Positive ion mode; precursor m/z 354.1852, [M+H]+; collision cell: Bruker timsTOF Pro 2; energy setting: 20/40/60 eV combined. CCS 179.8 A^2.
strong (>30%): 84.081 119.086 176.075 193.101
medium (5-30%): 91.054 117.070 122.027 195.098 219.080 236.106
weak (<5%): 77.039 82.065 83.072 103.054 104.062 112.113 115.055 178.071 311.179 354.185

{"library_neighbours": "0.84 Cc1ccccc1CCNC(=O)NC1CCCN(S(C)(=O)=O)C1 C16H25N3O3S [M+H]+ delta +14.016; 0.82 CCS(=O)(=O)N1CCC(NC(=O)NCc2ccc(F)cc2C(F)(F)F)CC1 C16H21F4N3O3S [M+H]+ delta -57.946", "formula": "C17H27N3O3S", "diagnostic_ions": "91.054 = benzyl/tropylium, 84.081 = tetrahydropyridinium (piperidine type), 77.039 = phenyl", "name": "3-[1-(ethanesulfonyl)piperidin-4-yl]-1-[1-(2-methylphenyl)ethyl]urea", "smiles": "CCS(=O)(=O)N1CCC(NC(=O)NC(C)c2ccccc2C)CC1"}
